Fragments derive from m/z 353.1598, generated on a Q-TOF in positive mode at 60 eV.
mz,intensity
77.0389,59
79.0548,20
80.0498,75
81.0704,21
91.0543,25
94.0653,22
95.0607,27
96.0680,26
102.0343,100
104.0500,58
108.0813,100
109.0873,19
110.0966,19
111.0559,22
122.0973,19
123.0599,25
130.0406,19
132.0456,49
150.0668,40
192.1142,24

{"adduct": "[M+H]+", "neutral_mass": "352.1535", "precursor_ion": "C19H21N4O3+", "fragments": "150.0668 C7H8N3O+; 132.0456 C8H6NO+; 108.0813 C7H10N+; 104.0500 C7H6N+; 102.0343 C7H4N+; 96.0680 C5H8N2+; 95.0607 C5H7N2+; 77.0389 C6H5+", "diagnostic_ions": "77.0389 = phenyl", "formula": "C19H20N4O3", "rdbe": "12", "groups": "amide, nitrile, benzene ring, pyrrolidine", "smiles": "Cc1noc(C23CCCC2CN(C(=O)COc2ccccc2C#N)C3)n1"}
